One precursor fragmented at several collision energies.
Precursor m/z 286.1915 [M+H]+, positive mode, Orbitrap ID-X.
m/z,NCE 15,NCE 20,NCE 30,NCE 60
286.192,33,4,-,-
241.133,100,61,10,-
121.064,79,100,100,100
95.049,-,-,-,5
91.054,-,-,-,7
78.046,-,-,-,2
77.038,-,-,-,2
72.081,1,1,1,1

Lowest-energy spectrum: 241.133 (C15H17N2O+) on top. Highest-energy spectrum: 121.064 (C8H9O+) on top.
Q: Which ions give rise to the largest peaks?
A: 241.133 C15H17N2O+; 121.064 C8H9O+
Q: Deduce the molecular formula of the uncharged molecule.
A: C17H23N3O
Q: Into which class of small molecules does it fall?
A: Benzenoids > Benzene and substituted derivatives > Benzylamines
Q: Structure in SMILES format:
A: c1cc(OC)ccc1CN(CCN(C)C)c1ccccn1
Q: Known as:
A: Mepyramine
